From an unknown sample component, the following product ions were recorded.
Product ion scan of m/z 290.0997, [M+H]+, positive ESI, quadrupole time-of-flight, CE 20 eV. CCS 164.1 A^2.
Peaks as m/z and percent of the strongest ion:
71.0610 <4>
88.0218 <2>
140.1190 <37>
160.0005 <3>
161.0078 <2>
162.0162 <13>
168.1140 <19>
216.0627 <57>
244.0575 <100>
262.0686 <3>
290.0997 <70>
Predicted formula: C11H19N3O2S2
What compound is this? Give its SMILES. CCCC(Sc1nnc(N(C)C)s1)C(=O)OCC
